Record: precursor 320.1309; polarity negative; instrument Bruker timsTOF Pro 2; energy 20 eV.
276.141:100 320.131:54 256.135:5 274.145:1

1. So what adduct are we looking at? [M-H]-
2. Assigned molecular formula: C17H20FNO4
3. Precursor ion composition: C17H19FNO4-
4. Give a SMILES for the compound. CCOC1CC2CCC(C1)N2C(=O)c1ccc(C(=O)O)cc1F
